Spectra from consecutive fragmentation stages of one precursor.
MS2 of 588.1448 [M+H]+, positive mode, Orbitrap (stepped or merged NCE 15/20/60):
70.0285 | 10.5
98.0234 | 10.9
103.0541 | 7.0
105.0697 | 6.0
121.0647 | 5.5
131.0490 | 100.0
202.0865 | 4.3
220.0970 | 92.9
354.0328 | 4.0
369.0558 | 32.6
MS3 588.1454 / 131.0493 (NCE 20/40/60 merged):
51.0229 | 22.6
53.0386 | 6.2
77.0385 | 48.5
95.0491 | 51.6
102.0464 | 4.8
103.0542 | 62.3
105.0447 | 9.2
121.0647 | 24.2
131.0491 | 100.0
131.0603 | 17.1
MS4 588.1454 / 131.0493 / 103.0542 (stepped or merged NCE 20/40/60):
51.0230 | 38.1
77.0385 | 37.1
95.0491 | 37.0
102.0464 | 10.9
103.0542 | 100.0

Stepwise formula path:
C32H28Cl2N3O4+, minus C23H21Cl2N3O3 gives C9H7O+, minus CO gives C8H7+
Which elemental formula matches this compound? C32H27Cl2N3O4
Any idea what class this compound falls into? Organoheterocyclic compounds > Azoles > Pyrazoles
Resolved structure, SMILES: COc1ccc2cc(-c3cc(-c4cc(Cl)cc(Cl)c4)nn3C(C)c3ccc(C(=O)NCCC(=O)O)cc3)ccc2c1
